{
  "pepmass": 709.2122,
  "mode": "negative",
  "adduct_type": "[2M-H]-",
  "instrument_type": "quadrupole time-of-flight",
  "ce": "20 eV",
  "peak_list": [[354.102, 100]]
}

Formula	C16H21NO6S
Precursor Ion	C32H41N2O12S2-
